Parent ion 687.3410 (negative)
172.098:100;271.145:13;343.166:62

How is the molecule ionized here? [2M-H]-. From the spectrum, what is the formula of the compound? C19H24N2O4. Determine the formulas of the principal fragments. 343.166 C19H23N2O4-, 271.145 C16H19N2O2-, 172.098 C8H14NO3-. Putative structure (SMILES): Cn1cc(CC(=O)N(CCC(=O)O)CC2CCCO2)c2ccccc21. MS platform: Bruker timsTOF Pro 2. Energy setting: 40 eV. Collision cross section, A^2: 251.1.
